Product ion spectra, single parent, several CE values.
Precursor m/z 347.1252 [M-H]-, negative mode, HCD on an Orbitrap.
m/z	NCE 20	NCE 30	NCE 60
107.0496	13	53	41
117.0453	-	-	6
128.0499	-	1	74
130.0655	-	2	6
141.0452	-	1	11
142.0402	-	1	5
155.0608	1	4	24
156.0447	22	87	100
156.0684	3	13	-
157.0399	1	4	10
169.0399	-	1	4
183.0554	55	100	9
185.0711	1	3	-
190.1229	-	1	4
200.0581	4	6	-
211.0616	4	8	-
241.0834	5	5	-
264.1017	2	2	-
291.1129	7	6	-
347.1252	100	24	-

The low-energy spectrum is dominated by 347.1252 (C18H15N6O2-), the high-energy spectrum by 156.0447 (C10H6NO-).
formula	C18H16N6O2
smiles	CC1=C(C(=O)OCc2ccccc2)C(c2ccccn2)n2nnnc2N1
